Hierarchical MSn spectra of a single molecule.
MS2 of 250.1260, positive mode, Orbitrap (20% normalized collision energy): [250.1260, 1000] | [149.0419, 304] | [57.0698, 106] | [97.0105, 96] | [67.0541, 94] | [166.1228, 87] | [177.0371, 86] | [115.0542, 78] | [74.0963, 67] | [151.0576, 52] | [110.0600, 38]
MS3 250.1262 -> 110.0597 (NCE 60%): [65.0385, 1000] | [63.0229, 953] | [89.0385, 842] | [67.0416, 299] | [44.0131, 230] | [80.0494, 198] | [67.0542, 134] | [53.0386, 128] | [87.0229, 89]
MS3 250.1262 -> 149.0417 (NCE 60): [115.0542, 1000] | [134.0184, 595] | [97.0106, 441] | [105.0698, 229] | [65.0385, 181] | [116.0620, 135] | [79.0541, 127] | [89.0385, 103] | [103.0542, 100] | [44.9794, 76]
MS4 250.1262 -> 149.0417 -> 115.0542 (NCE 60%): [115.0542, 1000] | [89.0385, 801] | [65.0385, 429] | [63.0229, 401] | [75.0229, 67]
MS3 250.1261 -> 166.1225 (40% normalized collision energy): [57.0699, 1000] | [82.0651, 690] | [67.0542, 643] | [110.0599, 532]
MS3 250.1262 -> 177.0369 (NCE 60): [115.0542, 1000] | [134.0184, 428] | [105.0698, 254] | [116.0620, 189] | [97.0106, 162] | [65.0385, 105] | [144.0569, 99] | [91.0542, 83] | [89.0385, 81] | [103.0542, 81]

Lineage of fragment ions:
C14H20NOS+ -(C8H12S)-> C6H8NO+
C14H20NOS+ -(C5H11NO)-> C9H9S+ -(H2S)-> C9H7+
C14H20NOS+ -(C4H4S)-> C10H16NO+
C14H20NOS+ -(C4H11N)-> C10H9OS+
Adduct	[M+H]+
Formula	C14H19NOS
Class	Fatty Acyls / Fatty amides
Smiles	CC(C)CNC(=O)C=CC=CCc1cccs1
Main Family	Asteraceae
